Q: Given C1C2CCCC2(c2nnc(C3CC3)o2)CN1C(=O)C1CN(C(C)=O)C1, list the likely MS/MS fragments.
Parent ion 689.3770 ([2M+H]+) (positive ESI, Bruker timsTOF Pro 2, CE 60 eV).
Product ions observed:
| m/z | rel. int. | ion |
|---|---|---|
| 122.0968 | 3 | C8H12N+ |
| 218.1291 | 2 | C12H16N3O+ |
| 220.1451 | 26 | C12H18N3O+ |
| 232.1452 | 100 | C13H18N3O+ |
| 246.1239 | 9 | C13H16N3O2+ |
| 274.1554 | 51 | C15H20N3O2+ |
| 286.1552 | 17 | C16H20N3O2+ |
| 304.1662 | 28 |  |
| 345.1917 | 18 | C18H25N4O3+ |
